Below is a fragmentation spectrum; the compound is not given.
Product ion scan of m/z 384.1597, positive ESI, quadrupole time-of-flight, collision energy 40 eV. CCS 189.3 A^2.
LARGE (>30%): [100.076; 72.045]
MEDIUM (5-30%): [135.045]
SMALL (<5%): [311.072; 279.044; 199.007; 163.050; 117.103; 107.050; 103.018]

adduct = [M+H]+
formula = C17H25N3O5S
smiles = CCN(CC)C(=O)N1CCN(S(=O)(=O)c2cccc(C(=O)OC)c2)CC1
